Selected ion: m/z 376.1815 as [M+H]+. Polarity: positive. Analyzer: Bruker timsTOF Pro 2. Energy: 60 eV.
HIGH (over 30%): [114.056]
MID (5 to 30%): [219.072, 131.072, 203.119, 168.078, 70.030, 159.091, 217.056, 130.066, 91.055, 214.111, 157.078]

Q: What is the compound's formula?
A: C18H25N5O2S
Q: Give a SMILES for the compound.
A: Cc1ccccc1-n1c(SCC(=O)NC(C)C)nnc1N1CCOCC1
